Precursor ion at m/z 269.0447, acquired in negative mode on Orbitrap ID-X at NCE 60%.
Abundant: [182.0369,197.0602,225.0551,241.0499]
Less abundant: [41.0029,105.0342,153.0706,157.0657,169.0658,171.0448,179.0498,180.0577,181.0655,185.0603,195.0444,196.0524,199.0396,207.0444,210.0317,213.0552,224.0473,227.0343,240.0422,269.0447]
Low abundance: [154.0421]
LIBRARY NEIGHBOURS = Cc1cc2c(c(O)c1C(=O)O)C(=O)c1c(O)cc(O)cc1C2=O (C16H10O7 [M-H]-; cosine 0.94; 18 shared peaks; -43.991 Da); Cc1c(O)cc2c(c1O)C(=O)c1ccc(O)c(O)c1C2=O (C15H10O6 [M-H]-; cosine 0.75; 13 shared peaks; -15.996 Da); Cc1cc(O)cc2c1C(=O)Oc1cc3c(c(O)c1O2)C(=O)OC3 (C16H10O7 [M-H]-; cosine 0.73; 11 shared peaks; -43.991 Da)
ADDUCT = [M-H]-
CANDIDATE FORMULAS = C10H19ClO2S2 (+1.8 ppm), C9H19O3PS2 (+2.4 ppm), C15H10O5 (-3.1 ppm), C11H6F4N4 (-3.3 ppm), C9H15ClO7 (+5.0 ppm); 19 CHNOPSFCl formulas within 5 ppm
FORMULA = C15H10O5
FRAGMENTS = 241.0499 C14H9O4-, 225.0551 C14H9O3-, 197.0602 C13H9O2-
NEUTRAL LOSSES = CO (carbon monoxide) to 241.0499
NP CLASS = Polyketides / Polycyclic aromatic polyketides / Anthraquinones and anthrones
SMILES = Oc1cc(O)cc2c1C(=O)c1c(O)cc(C)cc1C2=O
NAME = emodin
